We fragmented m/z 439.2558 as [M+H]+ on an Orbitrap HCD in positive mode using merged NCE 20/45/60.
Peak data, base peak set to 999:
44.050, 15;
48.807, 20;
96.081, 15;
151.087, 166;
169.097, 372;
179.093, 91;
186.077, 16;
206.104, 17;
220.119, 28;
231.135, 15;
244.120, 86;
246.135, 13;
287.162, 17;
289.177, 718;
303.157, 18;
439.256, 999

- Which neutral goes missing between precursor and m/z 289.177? C8H10N2O
- Write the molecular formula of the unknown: C22H30N8O2
- Hydrogen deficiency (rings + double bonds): 12
- Structural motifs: amide, methoxy, aniline nitrogen, pyrrolidine, imidazole, pyrazole, pyrimidine
- Which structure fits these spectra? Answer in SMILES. COCCn1cnc2c(N3CC4CN(C(=O)c5cc(C(C)(C)C)[nH]n5)CC4C3)ncnc21
